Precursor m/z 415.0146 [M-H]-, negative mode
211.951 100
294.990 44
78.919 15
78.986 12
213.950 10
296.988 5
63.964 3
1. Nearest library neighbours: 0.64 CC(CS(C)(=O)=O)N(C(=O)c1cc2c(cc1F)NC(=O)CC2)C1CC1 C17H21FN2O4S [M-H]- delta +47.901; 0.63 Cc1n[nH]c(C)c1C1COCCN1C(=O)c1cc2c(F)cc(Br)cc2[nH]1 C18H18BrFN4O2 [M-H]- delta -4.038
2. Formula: C16H18BrFN2O3S
3. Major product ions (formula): 294.990 C12H9BrFN2O-, 211.951 C8H4BrFN-, 78.986 CH3O2S-, 78.919 Br-, 63.964 O2S-
4. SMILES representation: CC(CS(C)(=O)=O)N(C(=O)c1cc2c(F)cc(Br)cc2[nH]1)C1CC1
5. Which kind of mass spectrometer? Bruker timsTOF Pro 2
6. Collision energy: 40 eV
7. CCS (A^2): 184.0
